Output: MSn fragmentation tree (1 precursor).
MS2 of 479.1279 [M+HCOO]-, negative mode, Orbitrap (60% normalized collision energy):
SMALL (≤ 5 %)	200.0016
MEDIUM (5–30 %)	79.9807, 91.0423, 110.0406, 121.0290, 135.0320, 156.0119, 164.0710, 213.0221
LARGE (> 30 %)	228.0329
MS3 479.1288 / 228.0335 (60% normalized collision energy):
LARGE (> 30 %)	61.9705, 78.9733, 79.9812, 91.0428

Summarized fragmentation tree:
C22H24FN2O7S-, minus C13H14FNO3 gives C9H10NO4S-
FORMULA: C21H23FN2O5S
SMILES: CCOC(=O)c1cccc(S(=O)(=O)N2CCC(C(=O)Nc3ccc(F)cc3)CC2)c1
